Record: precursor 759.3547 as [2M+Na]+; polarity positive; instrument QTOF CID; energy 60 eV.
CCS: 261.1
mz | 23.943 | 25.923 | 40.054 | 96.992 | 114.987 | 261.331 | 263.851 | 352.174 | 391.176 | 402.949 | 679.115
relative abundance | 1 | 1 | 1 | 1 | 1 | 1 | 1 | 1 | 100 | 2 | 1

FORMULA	C18H23F3N4O
GROUPS	urea; benzene ring; pyrazole; trifluoromethyl
SMILES	Cc1c(CNC(=O)NC(c2ccc(C(F)(F)F)cc2)C(C)C)cnn1C
